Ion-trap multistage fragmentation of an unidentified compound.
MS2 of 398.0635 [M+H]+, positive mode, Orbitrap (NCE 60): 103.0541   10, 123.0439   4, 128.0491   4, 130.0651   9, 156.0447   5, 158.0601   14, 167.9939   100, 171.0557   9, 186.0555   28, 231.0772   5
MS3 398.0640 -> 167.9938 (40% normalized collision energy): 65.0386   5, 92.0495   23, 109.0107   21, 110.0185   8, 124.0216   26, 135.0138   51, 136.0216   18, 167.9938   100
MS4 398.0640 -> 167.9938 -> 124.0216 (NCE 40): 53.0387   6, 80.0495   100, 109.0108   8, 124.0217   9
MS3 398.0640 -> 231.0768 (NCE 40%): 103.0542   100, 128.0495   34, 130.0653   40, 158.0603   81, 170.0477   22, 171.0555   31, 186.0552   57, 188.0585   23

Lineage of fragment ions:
C19H16N3O3S2+ -(C12H10N2O3)-> C7H6NS2+ -(CS)-> C6H6NS+
C19H16N3O3S2+ -(C7H5NS2)-> C12H11N2O3+
- Which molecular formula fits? C19H15N3O3S2
- Molecular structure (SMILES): COc1cc(C=C(C#N)C(N)=O)cc(CSc2nc3ccccc3s2)c1O
- Substance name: Tyrphostin AG 825
